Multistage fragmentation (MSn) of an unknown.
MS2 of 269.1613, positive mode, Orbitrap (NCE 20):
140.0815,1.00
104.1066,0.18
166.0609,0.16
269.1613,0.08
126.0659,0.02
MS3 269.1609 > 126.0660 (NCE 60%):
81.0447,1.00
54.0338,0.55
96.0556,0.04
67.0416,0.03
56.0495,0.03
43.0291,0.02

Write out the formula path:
C12H21N4O3+ -(C7H13NO2)-> C5H8N3O+
adduct	[M+H]+
formula	C12H20N4O3
smiles	COCc1ccnc(NC(=O)NC(CO)C(C)C)n1
